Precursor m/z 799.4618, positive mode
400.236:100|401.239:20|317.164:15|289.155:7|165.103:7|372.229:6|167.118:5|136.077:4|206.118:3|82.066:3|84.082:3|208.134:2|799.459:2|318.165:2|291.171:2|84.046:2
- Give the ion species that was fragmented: [2M+H]+
- Exact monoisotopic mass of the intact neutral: 399.2270
- What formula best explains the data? C21H29N5O3
- Key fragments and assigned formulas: 400.236 C21H30N5O3+; 206.118 C12H16NO2+; 82.066 C5H8N+
- Notable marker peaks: 84.082 = tetrahydropyridinium (piperidine type)
- Structural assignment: COc1cc(OC)cc(C2CCN(C(=O)c3nnn(C4CCNCC4)c3C)C2)c1
- Instrument: Bruker timsTOF Pro 2
- Energy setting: 20/40/60 eV combined
- CCS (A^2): 285.0
